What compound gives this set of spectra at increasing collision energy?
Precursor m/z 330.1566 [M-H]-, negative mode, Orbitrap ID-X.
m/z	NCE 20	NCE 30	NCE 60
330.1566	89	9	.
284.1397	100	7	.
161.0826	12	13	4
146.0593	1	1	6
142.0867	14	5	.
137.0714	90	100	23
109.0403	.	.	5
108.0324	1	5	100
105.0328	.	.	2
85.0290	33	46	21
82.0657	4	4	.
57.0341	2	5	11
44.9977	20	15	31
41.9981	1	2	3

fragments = 161.0826 C8H9N4-, 142.0867 C7H12NO2-, 137.0714 C7H9N2O-, 85.0290 C4H5O2-, 57.0341 C3H5O-
formula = C16H21N5O3
smiles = Cc1nn(C)c2ncc(NC(=O)N3CCOC4(CCOC4)C3)cc12
